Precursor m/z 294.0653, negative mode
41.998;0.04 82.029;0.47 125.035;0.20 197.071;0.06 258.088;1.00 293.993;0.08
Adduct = [M+Cl]-
Formula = C13H13N3O3
Precursor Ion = C13H13ClN3O3-
Fragments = 258.088 C13H12N3O3-, 125.035 C5H5N2O2-, 41.998 CNO-
Neutral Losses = ClH (hydrogen chloride) to 258.088
Diagnostic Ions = 41.998 = cyanate
Smiles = CC(=O)c1c(N)n(Cc2ccccc2)c(=O)[nH]c1=O
Instrument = Orbitrap ID-X
Collision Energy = stepped or merged NCE 15/20/60
